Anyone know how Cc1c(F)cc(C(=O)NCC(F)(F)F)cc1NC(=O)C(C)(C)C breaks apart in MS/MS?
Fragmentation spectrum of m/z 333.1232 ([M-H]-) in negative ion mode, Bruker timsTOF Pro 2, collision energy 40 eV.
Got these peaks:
103.9949 6 C3F2NO-
124.0572 15 C7H7FN-
188.0383 20
189.1085 4
208.0439 5
208.1137 100
218.0978 13 C13H13FNO-
234.0927 23 C13H13FNO2-
245.1090 18 C14H14FN2O-
273.1040 19 C15H14FN2O2-
293.1100 5 C15H15F2N2O2-
333.1224 5 C15H17F4N2O2-
Ion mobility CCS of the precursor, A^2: 173.4
